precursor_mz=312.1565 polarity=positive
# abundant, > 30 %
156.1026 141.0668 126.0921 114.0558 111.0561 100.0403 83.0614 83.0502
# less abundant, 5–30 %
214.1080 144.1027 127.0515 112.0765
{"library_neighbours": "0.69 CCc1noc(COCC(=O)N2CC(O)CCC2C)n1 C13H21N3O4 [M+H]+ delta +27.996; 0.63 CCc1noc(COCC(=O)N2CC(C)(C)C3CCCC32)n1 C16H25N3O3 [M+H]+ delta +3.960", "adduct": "[M+H]+", "neutral_mass": "311.1481", "formula": "C14H21N3O5", "precursor_ion": "C14H22N3O5+", "fragments": "156.1026 C8H14NO2+, 126.0921 C7H12NO+, 111.0561 C5H7N2O+, 83.0614 C4H7N2+, 83.0502 C5H7O+", "smiles": "CCc1noc(COCC(=O)N2CCOC3COCCC32)n1", "instrument": "Bruker timsTOF Pro 2", "collision_energy": "40 eV", "ccs": "173.4"}
